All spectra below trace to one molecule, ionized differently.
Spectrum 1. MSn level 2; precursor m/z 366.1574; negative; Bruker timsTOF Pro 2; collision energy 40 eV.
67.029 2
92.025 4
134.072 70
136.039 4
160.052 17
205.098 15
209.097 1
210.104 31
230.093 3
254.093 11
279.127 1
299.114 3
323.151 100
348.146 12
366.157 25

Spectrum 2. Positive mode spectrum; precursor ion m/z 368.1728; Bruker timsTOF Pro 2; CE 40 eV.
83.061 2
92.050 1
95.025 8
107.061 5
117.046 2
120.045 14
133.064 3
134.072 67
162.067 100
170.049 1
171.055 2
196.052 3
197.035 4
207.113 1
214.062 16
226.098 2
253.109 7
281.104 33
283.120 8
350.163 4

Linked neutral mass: 367.1647 from 366.1574 as [M-H]-, 367.1655 from 368.1728 as [M+H]+
So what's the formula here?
C19H21N5O3
Formula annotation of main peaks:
from the [M+H]+ precursor, 283.120 C15H15N4O2+, 281.104 C15H13N4O2+, 162.067 C8H8N3O+, 134.072 C7H8N3+, 120.045 C7H6NO+
Suggested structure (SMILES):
Nc1nc(C2CC2)ncc1C(=O)Nc1cccc(C(=O)N2CCOCC2)c1
